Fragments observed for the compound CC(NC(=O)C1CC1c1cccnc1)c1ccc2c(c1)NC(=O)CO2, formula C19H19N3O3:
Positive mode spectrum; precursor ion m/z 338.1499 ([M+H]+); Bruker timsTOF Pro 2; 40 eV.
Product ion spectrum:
strong (>30%): 176.071 [C10H10NO2+] 118.066 [C8H8N+]
medium (5-30%): 338.151 [C19H20N3O3+] 163.087 [C9H11N2O+] 148.076 [C9H10NO+] 146.061 [C9H8NO+] 120.081 [C8H10N+] 119.050 [C8H7O+] 106.066 [C7H8N+] 91.055 [C7H7+]
weak (<5%): 151.087 [C8H11N2O+] 134.061 [C8H8NO+] 131.050 [C9H7O+] 117.058 [C8H7N+] 103.055 [C8H7+]
CCS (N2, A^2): 174.6
